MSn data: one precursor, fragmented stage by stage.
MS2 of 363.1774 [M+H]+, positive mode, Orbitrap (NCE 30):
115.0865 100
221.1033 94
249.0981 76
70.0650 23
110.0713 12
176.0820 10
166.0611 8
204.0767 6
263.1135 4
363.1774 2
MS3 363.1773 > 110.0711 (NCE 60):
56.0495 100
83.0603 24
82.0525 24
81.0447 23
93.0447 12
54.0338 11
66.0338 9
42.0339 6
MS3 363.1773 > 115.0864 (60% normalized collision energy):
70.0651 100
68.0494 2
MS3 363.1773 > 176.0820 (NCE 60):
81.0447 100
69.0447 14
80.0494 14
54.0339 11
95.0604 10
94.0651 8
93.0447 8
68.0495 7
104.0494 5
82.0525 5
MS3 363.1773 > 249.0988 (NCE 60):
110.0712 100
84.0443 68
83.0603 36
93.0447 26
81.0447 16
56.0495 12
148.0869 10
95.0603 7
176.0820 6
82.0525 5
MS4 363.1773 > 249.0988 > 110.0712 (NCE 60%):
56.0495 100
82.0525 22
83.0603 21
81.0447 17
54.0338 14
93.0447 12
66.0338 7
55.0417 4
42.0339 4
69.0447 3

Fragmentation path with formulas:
C16H23N6O4+ -(C11H15N3O4)-> C5H8N3+
C16H23N6O4+ -(C11H12N4O3)-> C5H11N2O+
C16H23N6O4+ -(C7H13N3O3)-> C9H10N3O+
C16H23N6O4+ -(C5H10N2O)-> C11H13N4O3+ -(C6H5NO3)-> C5H8N3+
Formula	C16H22N6O4
Np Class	Amino acids and Peptides > Small peptides > Tripeptides
Smiles	NC(=O)C1CCCN1C(=O)C(Cc1cnc[nH]1)NC(=O)C1CCC(=O)N1
Name	protirelin
Main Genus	Homo
